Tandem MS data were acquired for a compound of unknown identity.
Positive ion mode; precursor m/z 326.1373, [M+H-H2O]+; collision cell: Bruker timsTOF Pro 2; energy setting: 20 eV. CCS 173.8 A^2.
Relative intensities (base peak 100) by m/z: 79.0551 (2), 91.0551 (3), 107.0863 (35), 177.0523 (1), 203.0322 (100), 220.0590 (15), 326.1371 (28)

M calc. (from [M+H-H2O]+): 326.1373 + 17.0033 = 343.1406 Da
54 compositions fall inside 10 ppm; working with C17H20F3NO3 (+3.1 ppm; RDBE 7).
Fragment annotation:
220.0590 C9H9F3NO2+, loss of C8H10
203.0322 C9H6F3O2+, loss of C8H13N
Solution: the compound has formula C17H20F3NO3 and SMILES O=C(NCC1(C2(O)CCC2)CC1)c1cccc(OCC(F)(F)F)c1.
